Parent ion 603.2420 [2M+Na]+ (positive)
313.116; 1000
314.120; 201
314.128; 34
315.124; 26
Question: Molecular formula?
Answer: C15H18N2O4
Question: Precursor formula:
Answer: C30H36N4NaO8+
Question: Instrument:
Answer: Bruker timsTOF Pro 2
Question: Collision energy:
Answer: 20 eV
Question: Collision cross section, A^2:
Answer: 234.8
